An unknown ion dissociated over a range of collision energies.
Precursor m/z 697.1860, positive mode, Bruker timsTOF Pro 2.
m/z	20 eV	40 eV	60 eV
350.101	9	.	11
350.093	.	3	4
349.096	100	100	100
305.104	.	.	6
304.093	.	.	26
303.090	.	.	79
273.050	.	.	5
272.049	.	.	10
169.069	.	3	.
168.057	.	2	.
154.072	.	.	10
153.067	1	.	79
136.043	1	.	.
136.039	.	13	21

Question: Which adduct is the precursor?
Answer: [2M+H]+
Question: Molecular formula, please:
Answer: C17H17ClN2O4
Question: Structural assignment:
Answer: CCC(NC(=O)c1ccc(=O)n(C)c1)(C(=O)O)c1ccc(Cl)cc1
